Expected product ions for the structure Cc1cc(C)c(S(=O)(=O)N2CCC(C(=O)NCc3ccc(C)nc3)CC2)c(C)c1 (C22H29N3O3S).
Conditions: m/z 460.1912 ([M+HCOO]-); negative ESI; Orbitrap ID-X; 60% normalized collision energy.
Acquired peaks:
peak_list = {44.9977: 100, 63.9620: 4, 78.9729: 4, 119.0864: 5, 134.0973: 4, 183.0485: 5, 198.0595: 42}
